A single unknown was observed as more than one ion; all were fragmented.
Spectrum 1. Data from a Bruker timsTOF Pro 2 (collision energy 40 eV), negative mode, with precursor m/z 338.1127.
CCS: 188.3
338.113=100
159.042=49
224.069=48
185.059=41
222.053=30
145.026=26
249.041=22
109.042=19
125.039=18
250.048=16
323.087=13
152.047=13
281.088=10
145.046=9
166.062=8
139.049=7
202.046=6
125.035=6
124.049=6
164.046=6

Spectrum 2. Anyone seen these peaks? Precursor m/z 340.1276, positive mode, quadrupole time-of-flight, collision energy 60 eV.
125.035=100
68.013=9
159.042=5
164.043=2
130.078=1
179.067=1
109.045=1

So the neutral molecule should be 339.1200 from 338.1127 as [M-H]-; 339.1203 from 340.1276 as [M+H]+.
Formula	C16H16F3N3O2
Fragments	from the [M-H]- precursor, 224.069 C12H9F3N-, 222.053 C12H7F3N-, 185.059 C10H8F3-, 159.042 C8H6F3-, 145.026 C7H4F3-
Smiles	Cn1nc(C(=O)N2CC(Cc3cccc(C(F)(F)F)c3)C2)cc1O
